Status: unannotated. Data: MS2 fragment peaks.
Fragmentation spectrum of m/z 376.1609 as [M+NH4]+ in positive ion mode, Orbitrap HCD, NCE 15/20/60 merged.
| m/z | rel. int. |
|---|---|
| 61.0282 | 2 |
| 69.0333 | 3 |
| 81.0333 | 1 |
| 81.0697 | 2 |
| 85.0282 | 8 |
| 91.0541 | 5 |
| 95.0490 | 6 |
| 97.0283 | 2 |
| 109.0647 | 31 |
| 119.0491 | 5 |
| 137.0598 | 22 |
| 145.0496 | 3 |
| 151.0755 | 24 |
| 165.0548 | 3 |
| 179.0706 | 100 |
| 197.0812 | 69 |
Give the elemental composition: C16H22O9
Candidate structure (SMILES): C1(CO)OC(Oc2cccc(CCC(=O)O)c2OC)C(O)C(O)C1O
